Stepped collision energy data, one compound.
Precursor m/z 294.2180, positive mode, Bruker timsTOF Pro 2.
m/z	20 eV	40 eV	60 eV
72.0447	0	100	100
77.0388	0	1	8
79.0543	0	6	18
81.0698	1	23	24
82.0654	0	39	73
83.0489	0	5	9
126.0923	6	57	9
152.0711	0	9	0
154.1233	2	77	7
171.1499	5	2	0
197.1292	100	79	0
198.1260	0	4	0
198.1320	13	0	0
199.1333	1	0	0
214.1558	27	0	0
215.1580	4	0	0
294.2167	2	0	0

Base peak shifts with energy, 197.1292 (C10H17N2O2+) first, then 72.0447 (C3H6NO+) at the top of the ramp.
Q: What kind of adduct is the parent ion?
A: [M+H]+
Q: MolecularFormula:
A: C16H27N3O2
Q: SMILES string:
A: CN(C)C(=O)CC1CCN(C(=O)NC2C=CCCC2)CC1
